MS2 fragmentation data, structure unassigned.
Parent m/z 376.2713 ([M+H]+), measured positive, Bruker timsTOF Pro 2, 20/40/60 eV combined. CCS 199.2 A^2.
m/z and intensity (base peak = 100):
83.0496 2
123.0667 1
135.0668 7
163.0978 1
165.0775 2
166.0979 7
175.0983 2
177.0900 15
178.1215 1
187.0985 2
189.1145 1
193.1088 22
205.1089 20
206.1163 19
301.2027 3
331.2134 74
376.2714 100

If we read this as [M+H]+, the neutral should be 376.2713 - 1.0073 = 375.2640 Da.
For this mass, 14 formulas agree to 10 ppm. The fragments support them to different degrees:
C20H33N5O2 +1.6 ppm, 100%
C20H41NOS2 +2.8 ppm, 79%
C15H34ClN9 +3.9 ppm, 92%
C18H32F3N5 +8.1 ppm, 93%
Since C20H33N5O2 explains more fragment intensity than any rival, it was chosen (+1.6 ppm, RDBE 7).
Given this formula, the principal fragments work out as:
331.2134 C18H27N4O2+, loss of dimethylamine or ethylamine (C2H7N)
301.2027 C17H25N4O+, loss of C3H9NO
205.1089 C10H13N4O+, loss of C10H21NO
193.1088 C9H13N4O+, loss of C11H21NO
166.0979 C8H12N3O+, loss of C12H22N2O
135.0668 C6H7N4+, loss of C14H27NO2
Substructure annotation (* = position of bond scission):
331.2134 *CC1CC(O)CN1c1cc(NCC(C)(C)C2=CCOCC2)ncn1
301.2027 *C1CC(*)N(c2cc(NCC(C)(C)C3=CCOCC3)ncn2)C1
166.0979 *c1cc(N2CC(O)CC2*)ncn1
Spectrum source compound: CN(C)CC1CC(O)CN1c1cc(NCC(C)(C)C2=CCOCC2)ncn1, C20H33N5O2.
